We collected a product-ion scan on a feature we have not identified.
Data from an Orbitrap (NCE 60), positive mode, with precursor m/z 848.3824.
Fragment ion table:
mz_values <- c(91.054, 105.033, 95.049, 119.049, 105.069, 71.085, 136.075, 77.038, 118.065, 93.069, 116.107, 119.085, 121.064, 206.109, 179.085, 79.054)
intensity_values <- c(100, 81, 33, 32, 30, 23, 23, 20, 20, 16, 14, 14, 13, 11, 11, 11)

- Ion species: [M+H]+
- What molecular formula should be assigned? C46H57NO14
- Name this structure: Taxol C
- SMILES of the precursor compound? CCCCCC(=O)NC(c1ccccc1)C(O)C(=O)OC1CC2(O)C(OC(=O)c3ccccc3)C3C4(OC(C)=O)COC4CC(O)C3(C)C(=O)C(OC(C)=O)C(=C1C)C2(C)C
- Organisms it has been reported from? Taxus cuspidata, Taxus baccata and others
